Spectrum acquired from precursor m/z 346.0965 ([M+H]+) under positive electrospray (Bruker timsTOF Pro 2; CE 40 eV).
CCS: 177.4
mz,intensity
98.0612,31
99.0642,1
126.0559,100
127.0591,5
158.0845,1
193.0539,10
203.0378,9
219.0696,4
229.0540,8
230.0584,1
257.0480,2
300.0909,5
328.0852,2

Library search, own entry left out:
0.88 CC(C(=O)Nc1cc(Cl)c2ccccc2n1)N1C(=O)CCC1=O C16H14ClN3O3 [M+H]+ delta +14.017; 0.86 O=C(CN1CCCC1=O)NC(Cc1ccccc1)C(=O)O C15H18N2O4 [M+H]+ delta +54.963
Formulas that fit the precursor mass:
C13H17FN3O5P (+0.7 ppm), C17H16ClN3O3 (+3.5 ppm), C16H16N3O4P (+4.0 ppm), C22H16ClNO (-8.2 ppm), C12H18F3NO5S (+10.0 ppm); 85 CHNOPSFCl formulas within 10 ppm
What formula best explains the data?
C17H16ClN3O3
What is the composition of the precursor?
C17H17ClN3O3+
Fragment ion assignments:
300.0909 C16H15ClN3O+, 229.0540 C13H10ClN2+, 219.0696 C12H12ClN2+, 203.0378 C11H8ClN2+, 193.0539 C10H10ClN2+, 126.0559 C6H8NO2+, 98.0612 C5H8NO+
Q: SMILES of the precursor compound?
Cc1cnc2c(NC(=O)C(C)N3C(=O)CCC3=O)cccc2c1Cl
